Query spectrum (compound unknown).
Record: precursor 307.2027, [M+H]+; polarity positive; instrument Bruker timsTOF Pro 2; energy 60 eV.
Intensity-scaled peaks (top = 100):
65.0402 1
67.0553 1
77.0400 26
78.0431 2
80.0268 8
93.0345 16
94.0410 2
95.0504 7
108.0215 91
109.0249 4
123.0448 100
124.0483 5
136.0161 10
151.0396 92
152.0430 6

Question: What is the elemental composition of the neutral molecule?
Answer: C17H26N2O3
Question: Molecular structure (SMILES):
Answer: CNCC1CCN(C(=O)c2ccc(OC(C)C)c(OC)c2)C1
